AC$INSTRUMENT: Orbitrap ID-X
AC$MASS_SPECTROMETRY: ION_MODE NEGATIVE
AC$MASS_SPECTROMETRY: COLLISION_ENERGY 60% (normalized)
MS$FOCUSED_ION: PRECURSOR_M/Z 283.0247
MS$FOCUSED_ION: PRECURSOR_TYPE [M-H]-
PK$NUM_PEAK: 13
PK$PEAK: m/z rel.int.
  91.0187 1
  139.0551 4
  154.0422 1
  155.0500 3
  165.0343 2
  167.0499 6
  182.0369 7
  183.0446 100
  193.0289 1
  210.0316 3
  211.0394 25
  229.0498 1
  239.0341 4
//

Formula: C15H8O6
Class: Benzenoids > Anthracenes > Anthracenecarboxylic acids and derivatives
Np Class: Polyketides; Polycyclic aromatic polyketides; Anthraquinones and anthrones
Smiles: O=C(O)c1cc(O)c2c(c1)C(=O)c1cccc(O)c1C2=O
Name: Rhein
Main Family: Polygonaceae
